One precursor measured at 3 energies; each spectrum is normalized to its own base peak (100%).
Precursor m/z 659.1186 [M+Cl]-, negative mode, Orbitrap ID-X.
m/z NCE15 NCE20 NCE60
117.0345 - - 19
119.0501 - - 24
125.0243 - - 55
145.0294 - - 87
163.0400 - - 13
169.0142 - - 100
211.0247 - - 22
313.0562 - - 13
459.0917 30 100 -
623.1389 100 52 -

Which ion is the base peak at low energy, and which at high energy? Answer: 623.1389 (C31H27O14-) and 169.0142 (C7H5O5-), respectively.
{"fragments": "623.1389 C31H27O14-, 313.0562 C13H13O9-, 211.0247 C9H7O6-, 169.0142 C7H5O5-, 163.0400 C9H7O3-, 145.0294 C9H5O2-, 125.0243 C6H5O3-, 119.0501 C8H7O-", "formula": "C31H28O14", "class": "Tannins", "smiles": "O=C(C=Cc1ccc(O)cc1)OCC1OC(OC(=O)c2cc(O)c(O)c(O)c2)C(OC(=O)C=Cc2ccc(O)cc2)C(O)C1O"}
